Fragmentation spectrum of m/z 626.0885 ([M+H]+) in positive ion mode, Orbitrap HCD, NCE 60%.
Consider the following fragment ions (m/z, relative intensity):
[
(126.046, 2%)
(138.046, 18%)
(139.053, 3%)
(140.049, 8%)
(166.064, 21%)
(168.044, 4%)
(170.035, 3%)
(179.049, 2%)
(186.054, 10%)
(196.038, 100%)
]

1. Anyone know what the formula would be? C26H17ClF9N3O3
2. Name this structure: Afoxolaner
3. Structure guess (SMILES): O=C(CNC(=O)c1ccc(C2=NOC(c3cc(Cl)cc(C(F)(F)F)c3)(C(F)(F)F)C2)c2ccccc12)NCC(F)(F)F
